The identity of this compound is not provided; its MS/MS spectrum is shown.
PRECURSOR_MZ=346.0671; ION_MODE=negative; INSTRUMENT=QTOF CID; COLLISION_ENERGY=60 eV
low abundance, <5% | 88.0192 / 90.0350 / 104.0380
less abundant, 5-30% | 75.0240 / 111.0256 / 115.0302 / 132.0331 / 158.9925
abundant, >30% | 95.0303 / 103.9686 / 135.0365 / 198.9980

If [M-H]- is correct, the neutral compound is 346.0671 + 1.0073 = 347.0744 Da.
formula_candidates=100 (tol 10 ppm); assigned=C16H14FN3O3S; error=+1.1 ppm; rdbe=11
Top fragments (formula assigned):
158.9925 C6H4FO2S-, loss of C10H9N3O
95.0303 C6H4F-, loss of C10H9N3O3S
75.0240 C6H3-, loss of C10H10FN3O3S
Fragment-to-structure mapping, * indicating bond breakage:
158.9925 *S(=O)(=O)c1ccccc1F
95.0303 *c1ccccc1F
75.0240 *c1ccccc1
Best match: O=S(=O)(Nc1nnc(CCc2ccccc2)o1)c1ccccc1F [C16H14FN3O3S]
